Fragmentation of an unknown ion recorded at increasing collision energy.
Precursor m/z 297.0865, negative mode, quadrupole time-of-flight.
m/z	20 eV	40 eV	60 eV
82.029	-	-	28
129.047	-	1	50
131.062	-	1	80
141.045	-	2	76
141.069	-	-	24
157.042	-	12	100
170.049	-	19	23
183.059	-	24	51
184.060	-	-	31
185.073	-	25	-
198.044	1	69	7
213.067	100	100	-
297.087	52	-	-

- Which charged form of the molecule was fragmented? [M-H]-
- Annotate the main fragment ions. 213.067 C12H9N2O2-; 198.044 C11H6N2O2-; 170.049 C10H6N2O-; 141.045 C9H5N2-; 82.029 C4H4NO-
- what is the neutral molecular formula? C14H13F3N2O2
- Annotation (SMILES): N(C(=O)CC(F)(F)F)c1ccc(C)c(-c2nc(C)co2)c1
